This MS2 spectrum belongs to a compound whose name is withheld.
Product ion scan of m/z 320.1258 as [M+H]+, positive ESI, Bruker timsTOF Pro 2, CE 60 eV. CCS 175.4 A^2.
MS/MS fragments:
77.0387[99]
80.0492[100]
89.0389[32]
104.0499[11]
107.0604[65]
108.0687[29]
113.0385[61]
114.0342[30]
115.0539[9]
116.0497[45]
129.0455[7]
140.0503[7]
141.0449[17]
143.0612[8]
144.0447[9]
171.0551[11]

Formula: C16H13N7O
Smiles: Cc1cnc(Cn2nnc3c(cnn3-c3ccccc3)c2=O)cn1
